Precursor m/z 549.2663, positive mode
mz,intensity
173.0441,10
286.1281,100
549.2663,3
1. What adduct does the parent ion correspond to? [2M+Na]+
2. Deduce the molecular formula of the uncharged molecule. C12H17N5O2
3. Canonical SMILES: CC1(C(=O)Nc2nncn2C2CC2)CCCNC1=O
4. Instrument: Bruker timsTOF Pro 2
5. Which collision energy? stepped 20/40/60 eV
6. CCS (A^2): 235.5
